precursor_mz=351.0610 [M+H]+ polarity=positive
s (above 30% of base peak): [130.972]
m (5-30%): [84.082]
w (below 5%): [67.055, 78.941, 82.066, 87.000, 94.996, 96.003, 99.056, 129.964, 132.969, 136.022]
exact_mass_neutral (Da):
350.0526
Candidate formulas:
C8H16F2N4O5S2 (+2.0 ppm), C9H18ClF2N4O2PS (-2.1 ppm), C13H19ClN2O3S2 (+3.3 ppm), C14H6N8O4 (+7.2 ppm); 134 CHNOPSFCl formulas within 10 ppm
Molecular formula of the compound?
C13H19ClN2O3S2
MS2 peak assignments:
130.972 C5H4ClS+, 94.996 C5H3S+, 84.082 C5H10N+
2D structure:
CCS(=O)(=O)NC1CCN(C(=O)Cc2ccc(Cl)s2)CC1
Name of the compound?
N-{1-[2-(5-chlorothiophen-2-yl)acetyl]piperidin-4-yl}ethane-1-sulfonamide
Which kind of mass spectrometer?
Bruker timsTOF Pro 2
Collision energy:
60 eV
Collision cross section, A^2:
176.8
